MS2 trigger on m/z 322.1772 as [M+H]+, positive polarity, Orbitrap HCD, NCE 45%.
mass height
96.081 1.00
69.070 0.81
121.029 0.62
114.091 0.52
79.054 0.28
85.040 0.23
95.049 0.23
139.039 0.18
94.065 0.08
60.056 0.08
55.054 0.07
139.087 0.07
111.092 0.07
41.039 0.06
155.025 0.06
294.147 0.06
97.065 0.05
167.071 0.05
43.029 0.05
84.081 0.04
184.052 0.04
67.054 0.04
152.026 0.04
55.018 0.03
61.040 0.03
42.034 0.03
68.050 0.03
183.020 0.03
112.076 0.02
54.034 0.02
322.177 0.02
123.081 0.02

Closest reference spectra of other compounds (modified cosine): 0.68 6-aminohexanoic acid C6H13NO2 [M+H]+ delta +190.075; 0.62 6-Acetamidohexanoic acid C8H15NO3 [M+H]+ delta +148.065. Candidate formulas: C17H19N7 (-0.8 ppm), C16H29ClFNS (+1.9 ppm), C16H23N3O4 (+3.3 ppm); 12 CHNOPSFCl formulas within 5 ppm. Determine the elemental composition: C16H23N3O4. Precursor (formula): C16H24N3O4+. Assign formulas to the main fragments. 139.039 C7H7O3+, 121.029 C7H5O2+, 96.081 C6H10N+, 95.049 C6H7O+, 94.065 C6H8N+, 79.054 C6H7+, 69.070 C5H9+, 60.056 CH6N3+. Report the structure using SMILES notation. CCOC(=O)c1ccc(OC(=O)CCCCCN=C(N)N)cc1. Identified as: gabexate.
